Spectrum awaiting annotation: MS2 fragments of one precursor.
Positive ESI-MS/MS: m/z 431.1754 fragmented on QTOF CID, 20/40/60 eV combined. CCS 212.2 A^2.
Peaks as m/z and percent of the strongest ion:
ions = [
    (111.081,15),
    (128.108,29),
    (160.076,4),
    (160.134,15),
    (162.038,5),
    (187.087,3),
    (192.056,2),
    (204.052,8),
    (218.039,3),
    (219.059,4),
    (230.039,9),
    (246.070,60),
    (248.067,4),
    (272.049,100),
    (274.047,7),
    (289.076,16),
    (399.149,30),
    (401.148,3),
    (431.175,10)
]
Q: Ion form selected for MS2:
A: [M+H]+
Q: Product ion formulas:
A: 399.149 C20H23N4O3S+; 246.070 C12H12N3OS+; 230.039 C11H8N3OS+; 160.134 C8H18NO2+; 128.108 C7H14NO+; 111.081 C7H11O+
Q: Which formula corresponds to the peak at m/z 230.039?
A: C11H8N3OS+
Q: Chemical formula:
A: C21H26N4O4S
Q: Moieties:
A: lactam; methoxy; urea; benzene ring; thiazole
Q: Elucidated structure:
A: COC1(C(C)NC(=O)Nc2nc(-c3ccc4c(c3)CCC(=O)N4)cs2)CCOCC1
